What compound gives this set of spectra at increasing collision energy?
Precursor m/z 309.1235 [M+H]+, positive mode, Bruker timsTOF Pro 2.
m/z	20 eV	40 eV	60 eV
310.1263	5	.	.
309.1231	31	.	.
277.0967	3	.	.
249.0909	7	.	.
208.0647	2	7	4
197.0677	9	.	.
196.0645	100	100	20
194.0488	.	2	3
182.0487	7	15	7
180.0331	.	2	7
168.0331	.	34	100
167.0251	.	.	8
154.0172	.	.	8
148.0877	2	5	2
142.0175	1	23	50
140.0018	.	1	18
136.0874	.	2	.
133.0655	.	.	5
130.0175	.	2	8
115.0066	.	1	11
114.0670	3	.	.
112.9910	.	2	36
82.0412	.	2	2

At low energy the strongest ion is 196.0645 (C9H11ClN3+), but at high energy 168.0331 (C7H7ClN3+) outgrows it.
Question: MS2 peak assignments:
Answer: 196.0645 C9H11ClN3+; 182.0487 C8H9ClN3+; 168.0331 C7H7ClN3+; 142.0175 C5H5ClN3+; 140.0018 C5H3ClN3+; 115.0066 C4H4ClN2+; 112.9910 C4H2ClN2+
Question: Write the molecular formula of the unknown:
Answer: C13H17ClN6O
Question: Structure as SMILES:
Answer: COCc1n[nH]c(C2CCCCN2c2ncc(Cl)cn2)n1
Question: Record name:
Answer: 5-chloro-2-{2-[3-(methoxymethyl)-1H-1,2,4-triazol-5-yl]piperidin-1-yl}pyrimidine
